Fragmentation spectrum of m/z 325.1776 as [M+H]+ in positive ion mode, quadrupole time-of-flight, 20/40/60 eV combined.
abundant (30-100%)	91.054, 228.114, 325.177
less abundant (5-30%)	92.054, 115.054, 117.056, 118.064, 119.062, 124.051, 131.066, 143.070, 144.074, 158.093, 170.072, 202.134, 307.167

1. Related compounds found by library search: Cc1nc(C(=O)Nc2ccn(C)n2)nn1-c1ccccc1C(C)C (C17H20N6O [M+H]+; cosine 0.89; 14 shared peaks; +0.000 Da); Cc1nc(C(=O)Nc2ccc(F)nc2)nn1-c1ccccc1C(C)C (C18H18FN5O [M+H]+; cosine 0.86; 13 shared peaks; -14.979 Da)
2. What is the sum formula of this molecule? C17H20N6O
3. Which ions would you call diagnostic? 91.054 = benzyl/tropylium
4. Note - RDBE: 11
5. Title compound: 5-methyl-N-(1-methyl-1H-pyrazol-4-yl)-1-[2-(propan-2-yl)phenyl]-1H-1,2,4-triazole-3-carboxamide
6. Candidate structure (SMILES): Cc1nc(C(=O)Nc2cnn(C)c2)nn1-c1ccccc1C(C)C
